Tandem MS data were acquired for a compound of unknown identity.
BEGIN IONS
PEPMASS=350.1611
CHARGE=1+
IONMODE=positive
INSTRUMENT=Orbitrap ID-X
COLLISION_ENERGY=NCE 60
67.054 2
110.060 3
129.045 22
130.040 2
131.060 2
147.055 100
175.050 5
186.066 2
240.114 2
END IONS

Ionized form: [M+H]+
Give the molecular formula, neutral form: C19H19N5O2
Structure, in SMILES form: Cc1ccc(OC2CCCN(C(=O)c3cnc4ccccc4n3)C2)nn1
